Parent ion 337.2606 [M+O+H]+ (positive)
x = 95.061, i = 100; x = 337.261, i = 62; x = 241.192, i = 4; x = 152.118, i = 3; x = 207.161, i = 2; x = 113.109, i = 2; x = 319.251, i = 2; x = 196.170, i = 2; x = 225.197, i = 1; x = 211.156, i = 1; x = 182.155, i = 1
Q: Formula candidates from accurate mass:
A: C18H32N4O (+2.5 ppm), C16H37N2O2P (-2.7 ppm), C17H37ClN2O (-3.2 ppm), C15H36N4OS (-8.0 ppm); 7 CHNOPSFCl formulas within 10 ppm
Q: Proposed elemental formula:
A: C18H32N4O
Q: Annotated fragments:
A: 152.118 C8H14N3+, 95.061 C5H7N2+
Q: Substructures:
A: alcohol, tertiary amine, pyrazole
Q: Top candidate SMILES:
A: C(c1cnn(C)c1)N1CCCN(CC(O)C2CCCCC2)CC1
Q: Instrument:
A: Bruker timsTOF Pro 2
Q: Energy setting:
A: stepped 20/40/60 eV
Q: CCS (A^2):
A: 187.3
